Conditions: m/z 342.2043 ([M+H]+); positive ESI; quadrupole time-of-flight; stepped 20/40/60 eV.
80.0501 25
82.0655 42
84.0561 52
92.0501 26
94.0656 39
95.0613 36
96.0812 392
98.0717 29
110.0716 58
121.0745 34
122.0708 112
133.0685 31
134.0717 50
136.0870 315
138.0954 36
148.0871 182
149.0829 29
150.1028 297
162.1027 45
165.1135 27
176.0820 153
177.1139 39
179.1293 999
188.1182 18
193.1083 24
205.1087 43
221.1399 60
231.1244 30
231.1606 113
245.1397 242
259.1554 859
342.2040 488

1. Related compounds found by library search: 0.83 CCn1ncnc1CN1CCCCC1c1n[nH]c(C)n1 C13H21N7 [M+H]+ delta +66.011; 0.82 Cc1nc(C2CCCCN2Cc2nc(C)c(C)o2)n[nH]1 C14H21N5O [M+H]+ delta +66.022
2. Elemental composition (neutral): C17H23N7O
3. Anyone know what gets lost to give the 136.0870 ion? C10H14N4O
4. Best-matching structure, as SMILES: n1c(C2CCCCN2Cc2cc(-c3cnn(C)c3C)no2)n[nH]c1C
